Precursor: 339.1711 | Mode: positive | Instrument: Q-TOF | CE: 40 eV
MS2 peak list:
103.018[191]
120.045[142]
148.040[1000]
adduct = [M+H]+
candidate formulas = C20H22N2O3 (+2.3 ppm), C10H20F6N6 (-4.6 ppm), C25H22O (-9.6 ppm); 45 CHNOPSFCl formulas within 10 ppm
formula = C20H22N2O3
fragments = 148.040 C8H6NO2+; 120.045 C7H6NO+; 103.018 C7H3O+
smiles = NC(=O)c1ccc(C(=O)N2CCC(c3ccccc3)C(CO)C2)cc1
name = 4-[(3R,4R)-3-(hydroxymethyl)-4-phenylpiperidine-1-carbonyl]benzamide
